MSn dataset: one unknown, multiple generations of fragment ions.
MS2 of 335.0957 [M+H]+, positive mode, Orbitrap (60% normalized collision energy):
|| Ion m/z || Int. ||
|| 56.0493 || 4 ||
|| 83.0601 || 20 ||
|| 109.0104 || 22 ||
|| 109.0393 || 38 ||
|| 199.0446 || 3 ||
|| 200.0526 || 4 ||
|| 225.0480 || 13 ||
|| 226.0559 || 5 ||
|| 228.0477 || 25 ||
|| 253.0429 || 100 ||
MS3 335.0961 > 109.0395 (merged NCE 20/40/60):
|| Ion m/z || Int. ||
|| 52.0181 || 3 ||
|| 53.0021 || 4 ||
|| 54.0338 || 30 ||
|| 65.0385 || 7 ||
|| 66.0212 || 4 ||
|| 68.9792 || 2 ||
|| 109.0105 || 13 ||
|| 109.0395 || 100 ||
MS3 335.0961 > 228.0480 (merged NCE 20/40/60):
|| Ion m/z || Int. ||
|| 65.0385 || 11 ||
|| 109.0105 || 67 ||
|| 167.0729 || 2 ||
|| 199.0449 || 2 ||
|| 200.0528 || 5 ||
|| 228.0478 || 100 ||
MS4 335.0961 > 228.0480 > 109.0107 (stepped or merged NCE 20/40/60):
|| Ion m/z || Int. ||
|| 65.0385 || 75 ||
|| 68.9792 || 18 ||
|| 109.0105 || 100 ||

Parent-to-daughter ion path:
C18H15N4OS+ -(C13H10N2S)-> C5H5N2O+
{"formula": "C18H14N4OS", "smiles": "Cn1nccc1C(=O)Nc1ccc(-c2nc3ccccc3s2)cc1"}
